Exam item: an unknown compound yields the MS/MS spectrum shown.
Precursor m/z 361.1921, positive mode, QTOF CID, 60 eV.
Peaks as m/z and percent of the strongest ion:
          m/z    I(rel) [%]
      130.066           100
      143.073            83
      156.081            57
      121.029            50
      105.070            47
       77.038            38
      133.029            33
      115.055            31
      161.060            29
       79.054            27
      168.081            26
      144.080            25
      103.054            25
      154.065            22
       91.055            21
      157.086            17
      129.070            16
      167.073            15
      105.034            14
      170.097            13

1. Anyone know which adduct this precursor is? [M+H]+
2. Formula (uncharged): C23H24N2O2
3. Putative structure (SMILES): C=CCOc1ccccc1C(=O)N1CCC(c2c[nH]c3ccccc23)CC1
